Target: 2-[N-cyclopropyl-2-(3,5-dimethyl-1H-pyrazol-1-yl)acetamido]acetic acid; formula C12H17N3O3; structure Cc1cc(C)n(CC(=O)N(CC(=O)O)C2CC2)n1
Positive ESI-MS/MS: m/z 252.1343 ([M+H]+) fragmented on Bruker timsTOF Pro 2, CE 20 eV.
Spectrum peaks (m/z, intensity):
109.076|100[C6H9N2+] 128.071|5[C6H10NO2+] 137.071|5[C7H9N2O+] 137.108|6 155.082|29 206.129|34[C11H16N3O+] 234.123|4[C12H16N3O2+] 252.135|59[C12H18N3O3+]
CCS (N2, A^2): 155.3
